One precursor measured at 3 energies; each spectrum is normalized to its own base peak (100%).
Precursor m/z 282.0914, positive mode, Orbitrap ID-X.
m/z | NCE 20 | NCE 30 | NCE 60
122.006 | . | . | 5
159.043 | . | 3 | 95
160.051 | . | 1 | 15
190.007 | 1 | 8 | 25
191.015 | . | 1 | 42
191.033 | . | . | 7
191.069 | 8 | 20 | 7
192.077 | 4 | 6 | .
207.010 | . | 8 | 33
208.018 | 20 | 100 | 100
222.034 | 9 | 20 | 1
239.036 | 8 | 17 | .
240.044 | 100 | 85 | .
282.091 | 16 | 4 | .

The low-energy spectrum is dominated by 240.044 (C9H10N3O3S+), the high-energy spectrum by 208.018 (C8H6N3O2S+).
1. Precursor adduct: [M+H]+
2. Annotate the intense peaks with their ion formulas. 240.044 C9H10N3O3S+; 239.036 C9H9N3O3S+; 222.034 C9H8N3O2S+; 208.018 C8H6N3O2S+; 190.007 C8H4N3OS+; 160.051 C8H6N3O+; 159.043 C8H5N3O+
3. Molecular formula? C12H15N3O3S
4. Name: Ricobendazole
5. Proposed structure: CCC[S+]([O-])c1ccc2nc(NC(=O)OC)[nH]c2c1
